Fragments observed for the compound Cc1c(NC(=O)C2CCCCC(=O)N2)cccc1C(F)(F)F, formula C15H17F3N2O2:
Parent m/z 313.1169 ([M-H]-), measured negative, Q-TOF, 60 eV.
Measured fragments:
114.035; 27.4 (C8H4N-) / 134.041; 46.1 (C8H5FN-) / 154.048; 100.0 (C8H6F2N-) / 174.054; 14.0 (C8H7F3N-) / 184.057; 2.3
